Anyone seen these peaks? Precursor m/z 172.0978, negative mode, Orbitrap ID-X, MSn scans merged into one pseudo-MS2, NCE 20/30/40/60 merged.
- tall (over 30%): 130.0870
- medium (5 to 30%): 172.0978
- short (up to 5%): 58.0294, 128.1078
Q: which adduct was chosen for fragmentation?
[M-H]-
Best-fit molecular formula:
C8H15NO3
Biosynthetic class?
Amino acids and Peptides > Small peptides
Functional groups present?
carboxylic acid, amide
Can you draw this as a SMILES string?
CC(=O)NC(CC(C)C)C(=O)O
Any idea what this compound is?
N-Acetyl-L-leucine
What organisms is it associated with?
Phaseolus vulgaris, Mus musculus
